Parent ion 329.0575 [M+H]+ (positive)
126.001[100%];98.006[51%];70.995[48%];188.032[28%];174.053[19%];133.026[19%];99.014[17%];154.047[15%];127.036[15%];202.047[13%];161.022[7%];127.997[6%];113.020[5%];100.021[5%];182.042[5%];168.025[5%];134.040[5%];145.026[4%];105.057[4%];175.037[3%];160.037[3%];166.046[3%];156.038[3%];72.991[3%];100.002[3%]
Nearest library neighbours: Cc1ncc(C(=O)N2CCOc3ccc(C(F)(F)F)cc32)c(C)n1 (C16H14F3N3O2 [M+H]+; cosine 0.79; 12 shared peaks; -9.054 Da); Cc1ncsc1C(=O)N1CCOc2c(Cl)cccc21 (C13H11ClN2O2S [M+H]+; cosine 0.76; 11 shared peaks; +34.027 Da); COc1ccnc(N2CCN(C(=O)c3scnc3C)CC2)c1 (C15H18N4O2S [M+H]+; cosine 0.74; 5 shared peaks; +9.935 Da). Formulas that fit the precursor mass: C12H5F5N6 (+1.9 ppm), C14H11F3N2O2S (+2.7 ppm), C10H14ClFN2O7 (+8.7 ppm); 106 CHNOPSFCl formulas within 10 ppm. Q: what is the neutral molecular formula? C14H11F3N2O2S. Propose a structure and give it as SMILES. Cc1ncsc1C(=O)N1CCOc2ccc(C(F)(F)F)cc21. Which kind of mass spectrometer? Bruker timsTOF Pro 2. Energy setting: 60 eV. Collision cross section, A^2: 166.0.
